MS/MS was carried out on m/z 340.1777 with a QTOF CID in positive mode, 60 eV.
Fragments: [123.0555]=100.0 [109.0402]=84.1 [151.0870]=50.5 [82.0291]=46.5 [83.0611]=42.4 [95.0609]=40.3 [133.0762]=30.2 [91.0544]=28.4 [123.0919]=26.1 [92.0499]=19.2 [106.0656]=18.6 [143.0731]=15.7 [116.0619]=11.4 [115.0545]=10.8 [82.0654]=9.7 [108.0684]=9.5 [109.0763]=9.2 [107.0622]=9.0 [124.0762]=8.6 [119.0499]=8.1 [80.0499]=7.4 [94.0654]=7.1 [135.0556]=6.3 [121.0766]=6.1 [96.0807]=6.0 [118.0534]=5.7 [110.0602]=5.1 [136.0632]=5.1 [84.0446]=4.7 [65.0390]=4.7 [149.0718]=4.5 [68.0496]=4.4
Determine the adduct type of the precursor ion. [M+H]+. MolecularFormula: C18H21N5O2. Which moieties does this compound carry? amide, benzene ring, pyrazole. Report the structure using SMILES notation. Cc1ccccc1-c1nc(CNC(=O)c2cn(C)nc2C(C)C)no1.
